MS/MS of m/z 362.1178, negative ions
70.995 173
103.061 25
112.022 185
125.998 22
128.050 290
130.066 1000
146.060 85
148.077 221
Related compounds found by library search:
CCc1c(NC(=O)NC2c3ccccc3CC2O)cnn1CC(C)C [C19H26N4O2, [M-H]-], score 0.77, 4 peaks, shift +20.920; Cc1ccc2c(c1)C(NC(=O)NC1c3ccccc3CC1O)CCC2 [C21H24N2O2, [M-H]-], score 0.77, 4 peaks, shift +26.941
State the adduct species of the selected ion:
[M+HCOO]-
Predicted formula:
C16H19N3O2S
Major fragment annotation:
148.077 C9H10NO-, 130.066 C9H8N-, 112.022 C5H6NS-
What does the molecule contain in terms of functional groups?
alcohol; urea; benzene ring; thiazole
Q: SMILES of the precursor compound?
Cc1nc(C)c(CNC(=O)NC2c3ccccc3CC2O)s1
Instrument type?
Bruker timsTOF Pro 2
Which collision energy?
60 eV
Collision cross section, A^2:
189.2
